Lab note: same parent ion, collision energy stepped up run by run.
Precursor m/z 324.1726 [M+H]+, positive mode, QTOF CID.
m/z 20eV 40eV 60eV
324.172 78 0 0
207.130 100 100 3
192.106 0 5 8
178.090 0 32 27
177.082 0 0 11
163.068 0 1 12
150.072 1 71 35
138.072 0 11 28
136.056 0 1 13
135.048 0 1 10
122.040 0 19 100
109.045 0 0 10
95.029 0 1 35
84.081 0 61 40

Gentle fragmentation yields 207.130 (C12H16FN2+) as the main ion, while stronger fragmentation makes 122.040 (C7H5FN+) the main ion.
- What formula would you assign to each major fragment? 207.130 C12H16FN2+, 178.090 C10H11FN2+, 177.082 C10H10FN2+, 163.068 C9H8FN2+, 150.072 C9H9FN+, 138.072 C8H9FN+, 136.056 C8H7FN+, 122.040 C7H5FN+
- What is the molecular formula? C16H22FN3O3
- Structure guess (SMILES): CC(NC(=O)C(C)N1CCN(c2ccc(F)cc2)CC1)C(=O)O
